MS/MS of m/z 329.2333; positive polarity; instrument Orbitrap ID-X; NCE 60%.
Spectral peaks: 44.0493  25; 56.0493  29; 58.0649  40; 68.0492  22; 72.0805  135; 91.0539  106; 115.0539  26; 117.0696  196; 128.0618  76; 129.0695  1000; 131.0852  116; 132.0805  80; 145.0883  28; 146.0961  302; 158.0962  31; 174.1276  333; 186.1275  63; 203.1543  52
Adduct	[M+H]+
Neutral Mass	328.2263
Fragments	174.1276 C12H16N+, 146.0961 C10H12N+, 132.0805 C9H10N+, 131.0852 C10H11+, 129.0695 C10H9+, 117.0696 C9H9+, 91.0539 C7H7+, 72.0805 C4H10N+
Formula	C19H28N4O
Rdbe	8
Smiles	CC(c1nc(C(C)(C)C)no1)N1CC(CN)C(c2ccccc2)C1
